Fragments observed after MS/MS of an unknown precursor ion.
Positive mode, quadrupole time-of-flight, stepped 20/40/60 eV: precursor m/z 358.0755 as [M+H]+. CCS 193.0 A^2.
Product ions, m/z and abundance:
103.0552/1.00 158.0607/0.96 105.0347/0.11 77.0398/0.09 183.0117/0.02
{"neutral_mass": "357.0671", "precursor_ion": "C18H16NO5S+", "fragments": "158.0607 C10H8NO+, 105.0347 C7H5O+, 77.0398 C6H5+", "diagnostic_ions": "105.0347 = benzoyl; 77.0398 = phenyl", "formula": "C18H15NO5S", "rdbe": "12", "groups": "ester, sulfone, benzene ring", "smiles": "CS(=O)(=O)c1cccc(C(=O)OCc2ncc(-c3ccccc3)o2)c1"}
